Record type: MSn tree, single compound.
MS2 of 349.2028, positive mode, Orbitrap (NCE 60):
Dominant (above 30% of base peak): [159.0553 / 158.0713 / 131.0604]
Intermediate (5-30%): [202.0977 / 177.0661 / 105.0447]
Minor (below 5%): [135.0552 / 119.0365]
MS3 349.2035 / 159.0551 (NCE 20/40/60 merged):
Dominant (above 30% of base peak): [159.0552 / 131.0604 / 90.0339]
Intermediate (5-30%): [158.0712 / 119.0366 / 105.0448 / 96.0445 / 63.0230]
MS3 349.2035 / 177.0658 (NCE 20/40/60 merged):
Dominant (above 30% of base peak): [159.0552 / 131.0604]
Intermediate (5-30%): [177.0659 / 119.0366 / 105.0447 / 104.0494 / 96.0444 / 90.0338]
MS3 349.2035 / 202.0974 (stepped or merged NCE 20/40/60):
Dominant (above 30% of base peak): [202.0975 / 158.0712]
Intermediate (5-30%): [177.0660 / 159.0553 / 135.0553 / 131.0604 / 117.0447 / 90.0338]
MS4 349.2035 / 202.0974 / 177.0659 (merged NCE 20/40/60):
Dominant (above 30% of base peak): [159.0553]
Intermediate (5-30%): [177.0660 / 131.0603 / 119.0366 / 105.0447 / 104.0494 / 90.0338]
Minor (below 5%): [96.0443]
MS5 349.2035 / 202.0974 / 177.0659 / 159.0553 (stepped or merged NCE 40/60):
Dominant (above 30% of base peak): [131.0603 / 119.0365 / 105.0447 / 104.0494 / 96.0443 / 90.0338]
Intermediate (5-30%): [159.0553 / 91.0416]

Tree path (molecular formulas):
C21H25N4O+, minus C12H18N2 gives C9H7N2O+
C21H25N4O+, minus C10H13N gives C11H12N3O+
Which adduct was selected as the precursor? [M+H]+
Formula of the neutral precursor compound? C21H24N4O
Structure, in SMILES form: CCc1ccc(C2CNCCN2C(=O)c2nc(C)n3ccccc23)cc1
